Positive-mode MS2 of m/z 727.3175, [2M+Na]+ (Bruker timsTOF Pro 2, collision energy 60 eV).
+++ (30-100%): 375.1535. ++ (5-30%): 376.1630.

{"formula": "C18H20N6O2", "precursor_ion": "C36H40N12NaO4+", "rdbe": "12"}
